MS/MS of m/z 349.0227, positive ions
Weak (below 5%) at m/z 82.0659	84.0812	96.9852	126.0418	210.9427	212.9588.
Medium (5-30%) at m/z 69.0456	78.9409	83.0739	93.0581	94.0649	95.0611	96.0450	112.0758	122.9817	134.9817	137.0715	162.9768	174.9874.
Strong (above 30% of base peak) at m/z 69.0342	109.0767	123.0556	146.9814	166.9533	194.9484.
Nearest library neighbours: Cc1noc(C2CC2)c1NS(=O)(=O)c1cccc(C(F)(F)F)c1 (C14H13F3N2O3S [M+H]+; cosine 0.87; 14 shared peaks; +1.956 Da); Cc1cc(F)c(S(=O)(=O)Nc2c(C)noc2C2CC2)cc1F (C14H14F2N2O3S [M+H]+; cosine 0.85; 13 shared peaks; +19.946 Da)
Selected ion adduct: [M+H]+
MolecularFormula: C13H11ClF2N2O3S
Annotated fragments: 194.9484 C6H2ClF2OS+, 166.9533 C5H2ClF2S+, 123.0556 C6H7N2O+
Top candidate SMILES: Cc1noc(C2CC2)c1NS(=O)(=O)c1c(Cl)ccc(F)c1F
Identify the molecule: 6-chloro-N-(5-cyclopropyl-3-methyl-1,2-oxazol-4-yl)-2,3-difluorobenzene-1-sulfonamide
MS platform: Bruker timsTOF Pro 2
CE: 40 eV
CCS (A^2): 168.3
